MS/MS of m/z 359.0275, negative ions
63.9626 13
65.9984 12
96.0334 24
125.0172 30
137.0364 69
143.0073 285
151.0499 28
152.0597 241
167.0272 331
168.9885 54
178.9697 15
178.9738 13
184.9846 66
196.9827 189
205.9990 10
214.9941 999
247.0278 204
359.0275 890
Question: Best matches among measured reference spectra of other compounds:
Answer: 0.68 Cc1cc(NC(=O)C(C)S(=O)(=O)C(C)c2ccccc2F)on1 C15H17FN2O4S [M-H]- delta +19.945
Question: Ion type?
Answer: [M-H]-
Question: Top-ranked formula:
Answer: C14H14ClFN2O4S
Question: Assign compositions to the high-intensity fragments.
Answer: 214.9941 C9H8ClO2S-; 168.9885 C8H6ClS-; 152.0597 C7H8N2O2-; 143.0073 C7H5ClF-
Question: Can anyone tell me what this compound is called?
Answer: 2-[(2-chloro-6-fluorophenyl)methanesulfonyl]-N-(3-methyl-1,2-oxazol-5-yl)propanamide
Question: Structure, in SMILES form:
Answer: Cc1cc(NC(=O)C(C)S(=O)(=O)Cc2c(F)cccc2Cl)on1
Question: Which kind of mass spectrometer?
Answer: Bruker timsTOF Pro 2
Question: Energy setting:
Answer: stepped 20/40/60 eV
Question: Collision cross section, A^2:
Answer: 179.0
